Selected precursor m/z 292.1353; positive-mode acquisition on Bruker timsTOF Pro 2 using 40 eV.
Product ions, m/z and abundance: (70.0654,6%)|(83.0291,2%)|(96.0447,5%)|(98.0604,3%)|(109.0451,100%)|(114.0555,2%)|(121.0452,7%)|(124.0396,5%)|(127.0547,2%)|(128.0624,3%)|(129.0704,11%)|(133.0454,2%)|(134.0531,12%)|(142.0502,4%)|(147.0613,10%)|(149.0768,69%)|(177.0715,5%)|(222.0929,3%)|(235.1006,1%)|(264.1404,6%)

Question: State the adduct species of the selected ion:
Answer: [M+H]+
Question: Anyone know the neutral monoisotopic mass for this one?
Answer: 291.1271
Question: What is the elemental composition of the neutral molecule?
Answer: C16H18FNO3
Question: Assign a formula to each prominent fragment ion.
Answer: 149.0768 C10H10F+; 134.0531 C9H7F+; 109.0451 C7H6F+
Question: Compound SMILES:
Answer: O=C(O)C1CCN(C(=O)C2(Cc3ccccc3F)CC2)C1
Question: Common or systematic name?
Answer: 1-{1-[(2-fluorophenyl)methyl]cyclopropanecarbonyl}pyrrolidine-3-carboxylic acid
